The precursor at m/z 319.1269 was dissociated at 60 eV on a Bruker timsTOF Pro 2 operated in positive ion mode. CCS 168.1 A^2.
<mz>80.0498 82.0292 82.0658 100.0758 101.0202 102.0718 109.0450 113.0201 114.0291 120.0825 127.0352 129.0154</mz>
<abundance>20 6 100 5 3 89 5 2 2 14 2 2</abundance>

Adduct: [M+H]+
Neutral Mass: 318.1191
Formula: C14H17F3N2O3
Fragments: 120.0825 C5H11FNO+, 102.0718 C5H9FN+, 82.0658 C5H8N+, 82.0292 C4H4NO+, 80.0498 C5H6N+
Rdbe: 6
Groups: alcohol; urea; benzene ring; pyrrolidine; aryl fluoride
Smiles: O=C(NCCOc1ccc(F)cc1F)N1CC(F)CC1CO
